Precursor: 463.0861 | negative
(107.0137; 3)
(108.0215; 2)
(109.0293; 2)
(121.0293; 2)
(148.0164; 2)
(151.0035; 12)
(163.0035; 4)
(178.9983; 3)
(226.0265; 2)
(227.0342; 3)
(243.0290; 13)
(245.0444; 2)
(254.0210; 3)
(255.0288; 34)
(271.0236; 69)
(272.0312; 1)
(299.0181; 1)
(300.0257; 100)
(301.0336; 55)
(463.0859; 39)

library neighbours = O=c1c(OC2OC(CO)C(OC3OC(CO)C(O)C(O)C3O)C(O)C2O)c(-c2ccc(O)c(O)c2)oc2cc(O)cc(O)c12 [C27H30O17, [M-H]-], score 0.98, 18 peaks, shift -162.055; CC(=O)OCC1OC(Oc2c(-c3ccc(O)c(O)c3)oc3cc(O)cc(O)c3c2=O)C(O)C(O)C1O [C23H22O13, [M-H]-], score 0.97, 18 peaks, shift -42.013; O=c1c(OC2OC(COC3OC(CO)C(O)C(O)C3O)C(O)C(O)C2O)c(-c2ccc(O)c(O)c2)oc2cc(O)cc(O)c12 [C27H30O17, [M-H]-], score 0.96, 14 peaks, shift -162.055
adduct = [M-H]-
candidate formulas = C12H18F5N8O2PS (+0.6 ppm), C21H19F3N4OS2 (-4.0 ppm), C21H20O12 (-4.5 ppm); 204 CHNOPSFCl formulas within 5 ppm
formula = C21H20O12
fragments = 301.0336 C15H9O7-; 300.0257 C15H8O7-; 271.0236 C14H7O6-; 255.0288 C14H7O5-; 151.0035 C7H3O4-
rdbe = 12
class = Flavonoids / Flavonoid glycosides
np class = Shikimates and Phenylpropanoids / Flavonoids
smiles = O=c1c(OC2OC(CO)C(O)C(O)C2O)c(-c2ccc(O)c(O)c2)oc2cc(O)cc(O)c12
reported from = Hypericum perforatum, Malus pumila, Malus domestica, Crataegus monogyna and others
instrument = Orbitrap ID-X
collision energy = merged NCE 20/30/60
